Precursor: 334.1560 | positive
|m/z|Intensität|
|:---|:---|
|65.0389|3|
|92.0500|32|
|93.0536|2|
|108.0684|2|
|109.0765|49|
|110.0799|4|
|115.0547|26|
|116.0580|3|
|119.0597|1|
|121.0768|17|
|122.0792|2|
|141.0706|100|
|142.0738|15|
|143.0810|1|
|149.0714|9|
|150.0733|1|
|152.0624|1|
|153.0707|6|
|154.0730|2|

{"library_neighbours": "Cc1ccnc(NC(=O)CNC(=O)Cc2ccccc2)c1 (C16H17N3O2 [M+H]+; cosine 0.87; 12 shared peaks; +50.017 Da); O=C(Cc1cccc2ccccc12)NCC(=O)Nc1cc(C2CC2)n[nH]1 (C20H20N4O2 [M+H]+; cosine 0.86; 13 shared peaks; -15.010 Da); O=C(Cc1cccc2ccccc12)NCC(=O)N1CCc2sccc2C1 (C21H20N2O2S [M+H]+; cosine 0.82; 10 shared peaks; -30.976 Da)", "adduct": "[M+H]+", "neutral_mass": "333.1477", "formula": "C20H19N3O2", "fragments": "141.0706 C11H9+; 109.0765 C6H9N2+; 92.0500 C6H6N+", "smiles": "c1(NC(=O)CNC(=O)Cc2cccc3ccccc23)cc(C)ccn1", "instrument": "Bruker timsTOF Pro 2", "collision_energy": "60 eV", "ccs": "180.1"}
